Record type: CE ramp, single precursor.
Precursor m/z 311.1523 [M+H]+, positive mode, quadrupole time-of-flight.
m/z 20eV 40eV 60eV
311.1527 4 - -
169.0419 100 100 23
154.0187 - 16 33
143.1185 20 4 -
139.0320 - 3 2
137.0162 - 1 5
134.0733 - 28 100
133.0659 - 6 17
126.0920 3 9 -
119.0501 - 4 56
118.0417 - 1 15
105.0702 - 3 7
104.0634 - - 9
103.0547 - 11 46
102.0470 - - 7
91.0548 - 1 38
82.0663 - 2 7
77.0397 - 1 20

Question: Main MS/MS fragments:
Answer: 169.0419 C9H10ClO+; 154.0187 C8H7ClO+; 143.1185 C7H15N2O+; 133.0659 C9H9O+; 119.0501 C8H7O+; 103.0547 C8H7+; 91.0548 C7H7+; 77.0397 C6H5+
Question: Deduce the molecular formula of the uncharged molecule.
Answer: C16H23ClN2O2
Question: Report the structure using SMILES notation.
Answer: COc1ccc(C(C)N2CCC(CC(N)=O)CC2)cc1Cl
